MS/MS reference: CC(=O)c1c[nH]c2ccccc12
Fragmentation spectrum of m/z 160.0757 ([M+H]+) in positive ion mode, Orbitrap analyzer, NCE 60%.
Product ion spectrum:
MZ:
43.0177,65.0008,80.0242,91.0539,118.0647
Abundance:
1.00,0.03,0.04,0.08,0.09
assignment:
C2H3O+,-,-,-,C8H8N+
